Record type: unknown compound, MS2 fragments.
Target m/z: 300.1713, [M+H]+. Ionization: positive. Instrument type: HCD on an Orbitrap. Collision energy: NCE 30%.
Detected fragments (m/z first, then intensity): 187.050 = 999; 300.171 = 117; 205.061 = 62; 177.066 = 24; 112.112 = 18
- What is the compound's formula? C17H21N3O2
- Resolved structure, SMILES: CC1CCCN(C(=O)c2cccc(-n3cc[nH]c3=O)c2)CC1
- Annotated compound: 1-[3-(4-methylazepane-1-carbonyl)phenyl]-2,3-dihydro-1H-imidazol-2-one
